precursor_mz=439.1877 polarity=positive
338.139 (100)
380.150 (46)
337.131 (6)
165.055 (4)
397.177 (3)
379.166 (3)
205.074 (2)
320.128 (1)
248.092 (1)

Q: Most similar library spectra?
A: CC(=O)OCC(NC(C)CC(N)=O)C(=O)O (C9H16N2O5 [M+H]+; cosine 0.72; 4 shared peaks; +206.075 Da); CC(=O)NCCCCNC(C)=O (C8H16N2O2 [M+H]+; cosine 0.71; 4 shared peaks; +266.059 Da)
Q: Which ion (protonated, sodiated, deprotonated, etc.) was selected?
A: [M+H]+
Q: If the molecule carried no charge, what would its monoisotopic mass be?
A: 438.1791
Q: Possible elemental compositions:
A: C13H29ClF2N6O6 (-0.2 ppm), C18H28F2N2O8 (-2.2 ppm), C14H30ClF3N6O2S (+2.9 ppm), C24H26N2O6 (+3.1 ppm), C26H31O2PS (+5.0 ppm); 99 CHNOPSFCl formulas within 5 ppm
Q: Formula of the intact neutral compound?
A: C24H26N2O6
Q: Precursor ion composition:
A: C24H27N2O6+
Q: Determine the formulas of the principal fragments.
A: 397.177 C22H25N2O5+, 380.150 C22H22NO5+, 379.166 C22H23N2O4+, 338.139 C20H20NO4+, 165.055 C9H9O3+
Q: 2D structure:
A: C(=O)(Cc1ccccc1)CN(C(C)=O)C(=CNC(C)=O)Cc1cc(OC)c2c(c1)OCO2
Q: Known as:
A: Brasiliamide A
Q: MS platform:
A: Orbitrap ID-X
Q: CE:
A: NCE 20%
